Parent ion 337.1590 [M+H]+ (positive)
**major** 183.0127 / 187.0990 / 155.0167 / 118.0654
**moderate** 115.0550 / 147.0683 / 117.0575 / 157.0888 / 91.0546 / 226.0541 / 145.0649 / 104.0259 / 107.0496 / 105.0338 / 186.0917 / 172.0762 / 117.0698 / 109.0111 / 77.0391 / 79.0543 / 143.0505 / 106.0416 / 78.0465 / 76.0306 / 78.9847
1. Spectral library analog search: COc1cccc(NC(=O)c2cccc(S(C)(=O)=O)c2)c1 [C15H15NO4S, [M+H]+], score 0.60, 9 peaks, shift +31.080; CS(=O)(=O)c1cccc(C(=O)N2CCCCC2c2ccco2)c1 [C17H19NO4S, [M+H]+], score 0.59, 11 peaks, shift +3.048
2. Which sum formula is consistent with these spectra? C17H24N2O3S
3. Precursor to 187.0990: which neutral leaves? C5H12NO2S
4. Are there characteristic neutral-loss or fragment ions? 105.0338 = benzoyl
5. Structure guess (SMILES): C(CN(C)C1CC1)N(C(=O)c1cccc(S(C)(=O)=O)c1)C1CC1
6. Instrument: Bruker timsTOF Pro 2
7. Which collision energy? 60 eV
8. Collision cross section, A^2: 182.6
